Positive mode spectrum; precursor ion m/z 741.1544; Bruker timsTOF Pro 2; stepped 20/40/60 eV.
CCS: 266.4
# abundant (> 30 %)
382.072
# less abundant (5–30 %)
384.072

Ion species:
[2M+Na]+
Formula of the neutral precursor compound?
C18H17NO5S
